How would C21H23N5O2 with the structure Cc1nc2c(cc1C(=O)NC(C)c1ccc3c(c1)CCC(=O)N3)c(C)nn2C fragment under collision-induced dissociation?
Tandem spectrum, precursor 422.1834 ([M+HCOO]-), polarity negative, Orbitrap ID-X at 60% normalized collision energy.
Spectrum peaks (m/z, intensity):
strong (>30%): 41.998 44.998 145.064 146.061 160.087 172.076
weak (<5%): 144.045 177.054
